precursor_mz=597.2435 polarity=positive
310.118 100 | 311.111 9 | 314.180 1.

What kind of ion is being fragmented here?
[2M+Na]+
Computed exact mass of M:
287.1270
Which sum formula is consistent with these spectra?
C15H17N3O3
rdbe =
9
Instrument:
Bruker timsTOF Pro 2
Energy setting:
stepped 20/40/60 eV
CCS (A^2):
245.3
